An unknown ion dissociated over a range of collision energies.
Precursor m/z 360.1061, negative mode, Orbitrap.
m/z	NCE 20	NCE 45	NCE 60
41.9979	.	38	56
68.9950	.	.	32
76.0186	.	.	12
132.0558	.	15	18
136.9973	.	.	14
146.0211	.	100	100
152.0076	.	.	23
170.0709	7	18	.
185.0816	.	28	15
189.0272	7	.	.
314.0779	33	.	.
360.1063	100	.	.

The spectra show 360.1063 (C17H13F3N5O-) as the strongest signal at low energy, with 146.0211 (C6H3F3N-) taking its place at high energy.
- Ionized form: [M-H]-
- what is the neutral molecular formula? C17H14F3N5O
- Any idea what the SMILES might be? c1cc(C(=O)N2CCc3c(cnc4cc(C)nn34)C2)cnc1C(F)(F)F
